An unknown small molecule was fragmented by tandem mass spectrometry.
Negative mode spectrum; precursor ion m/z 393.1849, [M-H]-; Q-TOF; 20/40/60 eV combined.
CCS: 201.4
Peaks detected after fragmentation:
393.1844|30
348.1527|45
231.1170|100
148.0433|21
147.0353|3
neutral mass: 394.1926
precursor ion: C20H29N2O4S-
fragments: 348.1527 C18H24N2O3S-, 231.1170 C10H19N2O2S-, 148.0433 C5H10NO2S-, 147.0353 C5H9NO2S-
formula: C20H30N2O4S
rdbe: 7
groups: amide; methoxy; sulfonamide; benzene ring; piperidine
name: N-cyclopentyl-1-{2-[3-(methoxymethyl)phenyl]acetyl}piperidine-3-sulfonamide
smiles: COCc1cccc(CC(=O)N2CCCC(S(=O)(=O)NC3CCCC3)C2)c1
